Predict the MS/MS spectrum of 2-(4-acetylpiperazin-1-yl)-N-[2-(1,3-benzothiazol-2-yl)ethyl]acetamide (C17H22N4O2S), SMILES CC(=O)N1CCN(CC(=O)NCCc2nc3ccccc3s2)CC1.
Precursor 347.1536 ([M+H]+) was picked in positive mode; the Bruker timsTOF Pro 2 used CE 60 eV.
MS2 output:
(70.066, 464), (82.065, 95), (84.069, 180), (86.060, 122), (99.092, 999), (112.076, 480), (136.022, 51), (141.103, 134)
CCS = 183.8
